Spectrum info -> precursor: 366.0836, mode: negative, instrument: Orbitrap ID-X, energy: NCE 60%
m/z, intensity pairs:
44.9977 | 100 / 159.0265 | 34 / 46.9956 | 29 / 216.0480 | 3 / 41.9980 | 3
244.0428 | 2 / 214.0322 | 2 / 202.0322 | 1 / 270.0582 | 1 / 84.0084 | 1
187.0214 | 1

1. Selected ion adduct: [M+HCOO]-
2. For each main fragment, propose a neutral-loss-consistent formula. 216.0480 C12H10NOS-, 46.9956 CH3S-
3. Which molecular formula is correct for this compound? C16H19NO2S2
4. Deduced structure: CSCCC(O)CNC(=O)c1ccc(-c2ccsc2)cc1
